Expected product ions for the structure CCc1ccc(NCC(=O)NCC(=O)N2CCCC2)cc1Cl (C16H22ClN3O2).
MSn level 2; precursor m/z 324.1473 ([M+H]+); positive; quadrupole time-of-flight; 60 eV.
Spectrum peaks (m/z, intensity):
S [> 30 %] | 168.058,153.034,72.081
M [5–30 %] | 140.027,118.065,77.039,91.055,103.055,124.008,129.102,152.026,84.081,89.039,105.057,105.070,104.050
W [≤ 5 %] | 117.058
Collision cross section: 180.3
